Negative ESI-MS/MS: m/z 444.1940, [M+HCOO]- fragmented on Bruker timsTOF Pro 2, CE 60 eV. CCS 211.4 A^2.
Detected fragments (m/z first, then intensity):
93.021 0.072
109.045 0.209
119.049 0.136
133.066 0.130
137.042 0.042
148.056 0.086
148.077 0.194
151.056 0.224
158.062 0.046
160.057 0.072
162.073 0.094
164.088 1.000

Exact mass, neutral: 399.1958
Fragment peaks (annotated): 164.088 C10H11FN-, 151.056 C9H8FO-, 109.045 C7H6F-
How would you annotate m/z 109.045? C7H6F-
Identify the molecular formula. C22H26FN3O3
Double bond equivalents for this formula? 11
Canonical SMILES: Cc1cc(C2CN(C(=O)NCc3ccnc(OCC4CC4)c3)CCO2)ccc1F
